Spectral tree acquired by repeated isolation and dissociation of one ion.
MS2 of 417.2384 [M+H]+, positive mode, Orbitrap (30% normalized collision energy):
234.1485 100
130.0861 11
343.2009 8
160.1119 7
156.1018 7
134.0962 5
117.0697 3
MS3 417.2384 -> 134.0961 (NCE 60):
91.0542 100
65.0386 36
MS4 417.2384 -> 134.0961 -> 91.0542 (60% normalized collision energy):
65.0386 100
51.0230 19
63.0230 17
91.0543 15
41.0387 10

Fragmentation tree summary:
C23H33N2O5+ -(C14H21NO5)-> C9H12N+ -(C2H5N)-> C7H7+
Based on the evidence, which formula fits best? C23H32N2O5
Give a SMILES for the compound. CCOC(=O)C(CCc1ccccc1)NC(C)C(=O)N1C(C(=O)O)CC2CCCC21
What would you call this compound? Ramipril (Altace)
